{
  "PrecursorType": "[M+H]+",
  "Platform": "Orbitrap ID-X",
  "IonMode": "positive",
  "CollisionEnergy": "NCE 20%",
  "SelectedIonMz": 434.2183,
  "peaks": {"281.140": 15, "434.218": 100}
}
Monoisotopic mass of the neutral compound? 433.2114. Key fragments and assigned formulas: 281.140 C16H17N4O+. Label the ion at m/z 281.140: C16H17N4O+. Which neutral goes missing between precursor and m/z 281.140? C8H11NO2. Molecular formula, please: C24H27N5O3. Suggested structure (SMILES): COc1ccc(NC(=O)Nc2cccc(-c3ccc(N4CCCCC4)nn3)c2)c(OC)c1. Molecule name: 3-(2,4-DIMETHOXYPHENYL)-1-{3-[6-(PIPERIDIN-1-YL)PYRIDAZIN-3-YL]PHENYL}UREA.
